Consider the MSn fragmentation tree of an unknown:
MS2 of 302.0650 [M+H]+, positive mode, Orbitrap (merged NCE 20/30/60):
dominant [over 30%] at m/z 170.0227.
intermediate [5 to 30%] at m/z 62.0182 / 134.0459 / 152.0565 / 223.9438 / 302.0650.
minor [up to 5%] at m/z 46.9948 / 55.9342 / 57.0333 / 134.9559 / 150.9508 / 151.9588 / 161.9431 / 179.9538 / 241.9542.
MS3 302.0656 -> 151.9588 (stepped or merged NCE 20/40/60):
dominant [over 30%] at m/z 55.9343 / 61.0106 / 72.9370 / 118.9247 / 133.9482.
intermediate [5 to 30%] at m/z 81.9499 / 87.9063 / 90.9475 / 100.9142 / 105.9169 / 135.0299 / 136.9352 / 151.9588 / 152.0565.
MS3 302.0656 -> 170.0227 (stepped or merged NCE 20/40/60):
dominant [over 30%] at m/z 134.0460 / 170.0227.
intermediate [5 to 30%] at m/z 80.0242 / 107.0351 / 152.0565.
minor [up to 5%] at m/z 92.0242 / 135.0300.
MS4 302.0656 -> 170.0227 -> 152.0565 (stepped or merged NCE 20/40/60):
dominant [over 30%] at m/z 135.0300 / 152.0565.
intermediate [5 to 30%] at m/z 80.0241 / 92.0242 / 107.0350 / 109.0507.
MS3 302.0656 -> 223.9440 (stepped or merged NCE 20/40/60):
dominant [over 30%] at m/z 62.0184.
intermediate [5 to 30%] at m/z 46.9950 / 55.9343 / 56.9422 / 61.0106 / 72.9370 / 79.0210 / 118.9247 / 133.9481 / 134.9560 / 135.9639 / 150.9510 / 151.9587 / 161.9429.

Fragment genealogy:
C10H13ClN5O4+ -(C5H8O4)-> C5H5ClN5+
FORMULA	C10H12ClN5O4
NP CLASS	Carbohydrates; Nucleosides
SMILES	Nc1nc(Cl)nc2c1ncn2C1OC(CO)C(O)C1O
NAME	2-Chloroadenosine
REPORTED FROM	Ophiocordyceps sinensis
